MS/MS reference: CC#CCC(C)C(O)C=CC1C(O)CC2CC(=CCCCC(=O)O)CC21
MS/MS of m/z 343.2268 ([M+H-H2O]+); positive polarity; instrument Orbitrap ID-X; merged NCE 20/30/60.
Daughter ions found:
  79.0538 | 64 <C6H7+>
  91.0538 | 100 <C7H7+>
  93.0695 | 62 <C7H9+>
  105.0695 | 95 <C8H9+>
  117.0695 | 46 <C9H9+>
  119.0852 | 47 <C9H11+>
  121.1009 | 60 <C9H13+>
  129.0695 | 45 <C10H9+>
  131.0852 | 49 <C10H11+>
  159.1166 | 57 <C12H15+>
  325.2161 | 63 <C22H29O2+>
  343.2264 | 49 <C22H31O3+>
